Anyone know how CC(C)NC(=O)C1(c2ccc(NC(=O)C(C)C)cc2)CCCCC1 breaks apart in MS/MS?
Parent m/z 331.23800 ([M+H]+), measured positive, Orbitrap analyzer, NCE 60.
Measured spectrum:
41.03840 144 C3H5+
43.05407 183 C3H7+
44.01286 54 CH2NO+
55.05394 206 C4H7+
81.06947 227 C6H9+
83.08512 155 C6H11+
86.05959 90 C4H8NO+
94.06471 257 C6H8N+
98.09599 52 C6H12N+
106.06468 999 C7H8N+
108.08016 38 C7H10N+
109.06437 89 C7H9O+
126.09080 154 C7H12NO+
132.08017 44 C9H10N+
140.14331 34 C9H18N+
164.10626 82 C10H14NO+
168.13796 38 C10H18NO+
174.12741 144 C12H16N+
176.10652 78 C11H14NO+
244.16893 36 C16H22NO+
